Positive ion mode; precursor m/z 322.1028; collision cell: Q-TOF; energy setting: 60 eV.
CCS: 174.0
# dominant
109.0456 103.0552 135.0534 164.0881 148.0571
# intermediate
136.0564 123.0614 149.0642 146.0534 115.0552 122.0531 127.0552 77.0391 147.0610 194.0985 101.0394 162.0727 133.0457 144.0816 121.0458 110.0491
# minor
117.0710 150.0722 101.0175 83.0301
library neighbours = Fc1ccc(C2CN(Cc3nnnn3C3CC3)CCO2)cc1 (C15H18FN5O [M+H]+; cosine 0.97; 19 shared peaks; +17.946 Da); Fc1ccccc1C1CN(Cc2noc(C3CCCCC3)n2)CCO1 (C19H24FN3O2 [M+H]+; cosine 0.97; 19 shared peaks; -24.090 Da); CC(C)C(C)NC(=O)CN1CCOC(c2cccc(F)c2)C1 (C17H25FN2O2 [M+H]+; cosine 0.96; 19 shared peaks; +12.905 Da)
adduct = [M+H]+
neutral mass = 321.0947
formula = C15H16FN3O2S
fragments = 164.0881 C10H11FN+; 148.0571 C9H7FN+; 146.0534 C10H7F+; 136.0564 C8H7FN+; 127.0552 C7H8FO+; 123.0614 C8H8F+; 122.0531 C8H7F+; 109.0456 C7H6F+
smiles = O=C(CN1CCOC(c2ccccc2F)C1)Nc1nccs1
